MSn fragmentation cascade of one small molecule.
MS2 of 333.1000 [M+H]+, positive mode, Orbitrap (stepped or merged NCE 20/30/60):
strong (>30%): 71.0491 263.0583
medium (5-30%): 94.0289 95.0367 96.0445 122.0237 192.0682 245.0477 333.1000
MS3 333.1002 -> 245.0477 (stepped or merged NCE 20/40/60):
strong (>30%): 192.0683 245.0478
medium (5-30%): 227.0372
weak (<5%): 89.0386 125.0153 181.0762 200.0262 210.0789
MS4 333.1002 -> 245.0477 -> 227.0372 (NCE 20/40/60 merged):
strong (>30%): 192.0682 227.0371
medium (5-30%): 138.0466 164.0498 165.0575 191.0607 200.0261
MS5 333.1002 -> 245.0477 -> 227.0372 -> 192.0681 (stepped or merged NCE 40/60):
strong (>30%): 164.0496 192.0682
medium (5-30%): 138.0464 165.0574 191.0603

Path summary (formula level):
C17H18ClN2O3+ -(C4H8O2)-> C13H10ClN2O+ -(H2O)-> C13H8ClN2+ -(Cl)-> C13H8N2+
Formula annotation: C17H17ClN2O3
Proposed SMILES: Cc1ccc(Cl)cc1NC(=O)c1ccnc(OC2CCOC2)c1
